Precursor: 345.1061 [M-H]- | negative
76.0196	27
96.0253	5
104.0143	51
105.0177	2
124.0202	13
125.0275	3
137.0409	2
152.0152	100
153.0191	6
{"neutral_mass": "346.1129", "formula": "C18H16F2N2O3", "smiles": "O=C1CCC(C(=O)Nc2ccc(OCc3cccc(F)c3)c(F)c2)N1", "name": "N-{3-fluoro-4-[(3-fluorophenyl)methoxy]phenyl}-5-oxopyrrolidine-2-carboxamide", "instrument": "Bruker timsTOF Pro 2", "collision_energy": "60 eV", "ccs": "188.3"}
